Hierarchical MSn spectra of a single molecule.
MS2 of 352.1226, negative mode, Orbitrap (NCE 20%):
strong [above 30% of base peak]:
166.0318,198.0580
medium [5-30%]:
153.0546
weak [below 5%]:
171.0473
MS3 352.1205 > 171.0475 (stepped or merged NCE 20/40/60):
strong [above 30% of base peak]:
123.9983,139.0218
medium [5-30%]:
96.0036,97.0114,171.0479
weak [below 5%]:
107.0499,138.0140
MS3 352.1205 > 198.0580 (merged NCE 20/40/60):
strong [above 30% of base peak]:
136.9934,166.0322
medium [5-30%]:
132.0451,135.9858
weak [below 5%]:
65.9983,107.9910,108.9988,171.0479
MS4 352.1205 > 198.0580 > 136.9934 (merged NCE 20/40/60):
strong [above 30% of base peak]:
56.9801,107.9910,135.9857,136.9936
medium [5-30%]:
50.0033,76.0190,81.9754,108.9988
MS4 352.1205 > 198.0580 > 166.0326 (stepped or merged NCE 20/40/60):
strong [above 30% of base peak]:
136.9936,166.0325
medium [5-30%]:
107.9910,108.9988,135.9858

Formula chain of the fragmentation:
C17H22NO5S- -(C9H11NO3)-> C8H11O2S-
C17H22NO5S- -(C8H10O3)-> C9H12NO2S- -(C3H9O)-> C6H3NOS-
C17H22NO5S- -(C8H10O3)-> C9H12NO2S- -(CH4O)-> C8H8NOS-
{"adduct": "[M-H]-", "formula": "C17H23NO5S", "class": "Organoheterocyclic compounds > Thiophenes > Thiophene carboxylic acids and derivatives", "smiles": "CCCc1cc(C(=O)OC)c(NC(=O)C2CCCCC2C(=O)O)s1"}
